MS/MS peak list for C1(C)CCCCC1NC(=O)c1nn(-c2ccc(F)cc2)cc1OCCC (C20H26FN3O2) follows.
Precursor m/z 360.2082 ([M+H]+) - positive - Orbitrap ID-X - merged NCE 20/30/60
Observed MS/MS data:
Product m/z = 55.0541 70.0650 80.0493 97.1011 98.0599 122.0399 174.0714 177.0459 191.0614 192.0818 205.0408 219.0929 223.0513 229.0772 247.0878 264.1144 265.0985 360.2078
abundance = 12 2 4 2 2 25 4 5 2 4 19 8 10 7 100 18 6 84
